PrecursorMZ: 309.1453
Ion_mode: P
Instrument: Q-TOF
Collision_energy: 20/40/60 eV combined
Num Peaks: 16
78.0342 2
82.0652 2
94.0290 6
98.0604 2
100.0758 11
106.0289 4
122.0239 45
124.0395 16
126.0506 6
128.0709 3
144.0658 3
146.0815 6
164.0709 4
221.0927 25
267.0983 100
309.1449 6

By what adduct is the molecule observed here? [M+H]+
Give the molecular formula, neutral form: C15H20N2O5
Annotated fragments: 267.0983 C12H15N2O5+; 221.0927 C11H13N2O3+; 124.0395 C6H6NO2+; 122.0239 C6H4NO2+; 100.0758 C5H10NO+
Output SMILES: CC(C)Oc1ccc(C(=O)N2CCCC(O)(C(=O)O)C2)cn1
